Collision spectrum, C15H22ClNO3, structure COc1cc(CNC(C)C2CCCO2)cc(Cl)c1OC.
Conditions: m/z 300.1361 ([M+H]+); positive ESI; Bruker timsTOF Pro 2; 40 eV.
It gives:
77.0392=0.10|79.0550=0.03|107.0498=0.04|
120.0216=0.09|135.0451=0.05|141.0114=0.10|
170.0134=0.03|185.0374=1.00
